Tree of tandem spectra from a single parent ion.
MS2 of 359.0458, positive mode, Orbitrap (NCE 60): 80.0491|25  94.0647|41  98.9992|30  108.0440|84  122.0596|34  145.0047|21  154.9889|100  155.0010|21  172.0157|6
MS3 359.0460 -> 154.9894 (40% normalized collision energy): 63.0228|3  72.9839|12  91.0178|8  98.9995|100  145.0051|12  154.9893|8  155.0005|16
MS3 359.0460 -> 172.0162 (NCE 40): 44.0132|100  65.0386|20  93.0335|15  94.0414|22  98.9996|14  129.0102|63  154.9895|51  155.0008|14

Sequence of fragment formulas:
C14H16ClN2O5S+ -(C7H12N2O3S)-> C7H4ClO2+
C14H16ClN2O5S+ -(C7H9NO3S)-> C7H7ClNO2+
{"adduct": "[M+H]+", "formula": "C14H15ClN2O5S", "smiles": "NC(=O)C1CCS(=O)(=O)C12CN(C(=O)c1ccc(Cl)c(O)c1)C2"}
